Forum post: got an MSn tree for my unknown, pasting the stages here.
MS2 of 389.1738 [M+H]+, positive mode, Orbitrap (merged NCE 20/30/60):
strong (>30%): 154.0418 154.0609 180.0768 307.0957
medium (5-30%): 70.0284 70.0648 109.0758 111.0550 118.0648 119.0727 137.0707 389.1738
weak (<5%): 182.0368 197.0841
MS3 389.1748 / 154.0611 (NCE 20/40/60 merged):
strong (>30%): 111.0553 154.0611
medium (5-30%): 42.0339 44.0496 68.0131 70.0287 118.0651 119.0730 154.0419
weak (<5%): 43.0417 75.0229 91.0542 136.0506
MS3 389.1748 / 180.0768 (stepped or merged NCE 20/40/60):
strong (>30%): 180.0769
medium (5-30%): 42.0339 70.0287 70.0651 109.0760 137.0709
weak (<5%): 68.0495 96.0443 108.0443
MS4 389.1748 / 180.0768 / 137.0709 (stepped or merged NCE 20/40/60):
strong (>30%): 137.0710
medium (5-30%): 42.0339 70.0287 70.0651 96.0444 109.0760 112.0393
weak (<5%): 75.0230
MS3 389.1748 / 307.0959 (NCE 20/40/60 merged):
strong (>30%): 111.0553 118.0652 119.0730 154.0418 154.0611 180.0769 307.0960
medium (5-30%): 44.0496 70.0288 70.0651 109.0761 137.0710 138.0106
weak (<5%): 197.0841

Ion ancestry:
C20H26ClN4O2+, minus C14H18ClN gives C6H8N3O2+
C20H26ClN4O2+, minus C12H16ClN gives C8H10N3O2+, minus CHNO gives C7H9N2O+
C20H26ClN4O2+, minus C6H10 gives C14H16ClN4O2+
1. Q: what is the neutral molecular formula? C20H25ClN4O2
2. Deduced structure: C1CN(c2cccc(Cl)c2)CCN1c1cc(=O)n(C2CCCCC2)c(=O)[nH]1
